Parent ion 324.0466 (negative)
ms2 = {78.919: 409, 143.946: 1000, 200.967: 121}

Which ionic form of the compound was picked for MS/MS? [M-H]-. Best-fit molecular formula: C12H16BrN5O. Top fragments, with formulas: 200.967 C6H6BrN2O-; 143.946 C4H3BrN-; 78.919 Br-. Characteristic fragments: 78.919 = bromide. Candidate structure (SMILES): CC(C)n1cc(Br)cc1C(=O)N(C)Cc1nnc[nH]1. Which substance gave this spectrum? 4-bromo-N-methyl-1-(propan-2-yl)-N-[(4H-1,2,4-triazol-3-yl)methyl]-1H-pyrrole-2-carboxamide. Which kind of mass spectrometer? Bruker timsTOF Pro 2. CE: 60 eV. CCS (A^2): 166.6.
